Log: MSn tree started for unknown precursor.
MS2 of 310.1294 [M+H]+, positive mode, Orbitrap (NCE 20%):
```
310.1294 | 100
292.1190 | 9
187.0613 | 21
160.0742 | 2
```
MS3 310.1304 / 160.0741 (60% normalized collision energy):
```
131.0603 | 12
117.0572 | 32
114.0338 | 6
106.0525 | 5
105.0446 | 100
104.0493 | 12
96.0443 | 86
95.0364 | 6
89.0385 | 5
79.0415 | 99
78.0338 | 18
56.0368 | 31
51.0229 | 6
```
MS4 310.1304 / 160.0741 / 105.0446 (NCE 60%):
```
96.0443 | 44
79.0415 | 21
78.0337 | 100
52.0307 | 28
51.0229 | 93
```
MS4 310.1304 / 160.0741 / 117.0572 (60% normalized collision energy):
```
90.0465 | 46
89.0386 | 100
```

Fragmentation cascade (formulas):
C16H16N5O2+, minus C8H8NO2 gives C8H8N4+, minus C2H3N2 gives C6H5N2+
C16H16N5O2+, minus C8H8NO2 gives C8H8N4+, minus HN3 gives C8H7N+
Formula	C16H15N5O2
Smiles	O=C(Nc1cn[nH]c1-c1ccccn1)c1noc2c1CCCC2
